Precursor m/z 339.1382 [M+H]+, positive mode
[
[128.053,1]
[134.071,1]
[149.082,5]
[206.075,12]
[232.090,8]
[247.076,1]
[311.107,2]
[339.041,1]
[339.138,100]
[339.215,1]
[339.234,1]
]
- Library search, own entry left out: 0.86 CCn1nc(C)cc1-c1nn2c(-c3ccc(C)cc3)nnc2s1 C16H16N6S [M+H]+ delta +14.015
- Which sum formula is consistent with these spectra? C17H18N6S
- Propose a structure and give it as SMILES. CCn1nc(C)cc1-c1nn2c(Cc3ccccc3C)nnc2s1
- Name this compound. 6-(1-ethyl-3-methyl-1H-pyrazol-5-yl)-3-(2-methylbenzyl)[1,2,4]triazolo[3,4-b][1,3,4]thiadiazole
- Which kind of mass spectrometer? Orbitrap ID-X
- CE: 20% (normalized)
